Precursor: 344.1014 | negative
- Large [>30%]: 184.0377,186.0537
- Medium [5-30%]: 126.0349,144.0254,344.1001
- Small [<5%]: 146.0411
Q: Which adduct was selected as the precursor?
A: [M-H]-
Q: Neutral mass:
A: 345.1089
Q: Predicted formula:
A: C18H14F3N3O
Q: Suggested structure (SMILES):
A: c1ccc(C(F)(F)F)c2c1N(C(=O)Cc1c[nH]c3ncccc13)CC2
Q: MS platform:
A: Orbitrap ID-X, MSn scans merged into one pseudo-MS2
Q: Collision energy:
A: NCE 20/40/45/60 merged
